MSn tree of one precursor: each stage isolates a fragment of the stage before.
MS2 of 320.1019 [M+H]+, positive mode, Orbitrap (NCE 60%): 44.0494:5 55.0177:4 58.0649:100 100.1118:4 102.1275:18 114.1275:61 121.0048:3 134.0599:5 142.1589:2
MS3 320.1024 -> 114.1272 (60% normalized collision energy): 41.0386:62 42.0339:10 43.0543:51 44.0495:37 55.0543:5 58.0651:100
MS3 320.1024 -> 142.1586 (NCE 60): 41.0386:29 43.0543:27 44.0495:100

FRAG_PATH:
C9H24NO7P2+ -(C2H8O7P2)-> C7H16N+
C9H24NO7P2+ -(H4O7P2)-> C9H20N+
Molecular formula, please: C9H23NO7P2. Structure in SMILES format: CCCCCN(C)CCC(O)(P(=O)(O)O)P(=O)(O)O. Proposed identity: Ibandronic Acid.
